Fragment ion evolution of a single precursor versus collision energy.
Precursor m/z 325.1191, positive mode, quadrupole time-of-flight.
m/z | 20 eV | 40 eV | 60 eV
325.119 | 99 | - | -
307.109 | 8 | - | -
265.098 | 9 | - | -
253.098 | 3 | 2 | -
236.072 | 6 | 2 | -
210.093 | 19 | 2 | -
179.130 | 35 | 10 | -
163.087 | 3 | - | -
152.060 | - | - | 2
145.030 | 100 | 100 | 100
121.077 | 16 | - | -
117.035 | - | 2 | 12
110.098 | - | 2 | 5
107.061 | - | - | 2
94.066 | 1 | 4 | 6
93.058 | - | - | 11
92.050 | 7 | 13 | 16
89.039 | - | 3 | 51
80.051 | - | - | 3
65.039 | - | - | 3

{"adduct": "[M+H]+", "fragments": "145.030 C9H5O2+; 121.077 C7H9N2+; 117.035 C8H5O+; 93.058 C6H7N+; 92.050 C6H6N+; 89.039 C7H5+", "formula": "C18H16N2O4", "smiles": "O=C(O)CCN(Cc1cccnc1)C(=O)c1coc2ccccc12"}
